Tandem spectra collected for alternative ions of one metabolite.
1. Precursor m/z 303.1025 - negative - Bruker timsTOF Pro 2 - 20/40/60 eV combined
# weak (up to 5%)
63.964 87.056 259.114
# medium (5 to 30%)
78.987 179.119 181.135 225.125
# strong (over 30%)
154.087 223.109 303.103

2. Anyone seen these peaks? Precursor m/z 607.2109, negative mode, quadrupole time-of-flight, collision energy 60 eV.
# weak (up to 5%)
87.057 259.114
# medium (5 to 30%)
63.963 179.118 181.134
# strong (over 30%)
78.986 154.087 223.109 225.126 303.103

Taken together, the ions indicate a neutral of 304.1098 from 303.1025 as [M-H]-, 304.1091 from 607.2109 as [2M-H]-.
Question: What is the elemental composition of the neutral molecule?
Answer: C12H20N2O5S
Question: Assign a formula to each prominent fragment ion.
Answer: from the [M-H]- precursor, 225.125 C11H17N2O3-; 223.109 C11H15N2O3-; 181.135 C10H17N2O-; 154.087 C8H12NO2-; 78.987 CH3O2S-
Question: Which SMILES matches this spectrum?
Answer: CN(CC(=O)N1CC2CCCC2(C(=O)O)C1)S(C)(=O)=O
